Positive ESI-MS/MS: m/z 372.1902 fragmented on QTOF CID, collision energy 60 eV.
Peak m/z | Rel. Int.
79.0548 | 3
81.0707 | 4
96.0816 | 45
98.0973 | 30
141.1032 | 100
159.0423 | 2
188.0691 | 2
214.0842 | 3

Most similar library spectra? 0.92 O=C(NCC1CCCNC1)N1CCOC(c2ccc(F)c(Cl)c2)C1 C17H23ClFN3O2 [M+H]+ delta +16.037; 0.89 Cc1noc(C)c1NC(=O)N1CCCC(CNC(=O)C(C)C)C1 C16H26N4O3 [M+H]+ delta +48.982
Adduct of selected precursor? [M+H]+
Molecule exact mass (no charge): 371.1821
Which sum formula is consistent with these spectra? C18H24F3N3O2
Assign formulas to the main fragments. 141.1032 C7H13N2O+, 98.0973 C6H12N+, 96.0816 C6H10N+, 81.0707 C6H9+
What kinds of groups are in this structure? secondary amine; urea; benzene ring; piperidine; morpholine; trifluoromethyl
Which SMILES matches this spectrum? O=C(NCC1CCCNC1)N1CCOC(c2ccc(C(F)(F)F)cc2)C1
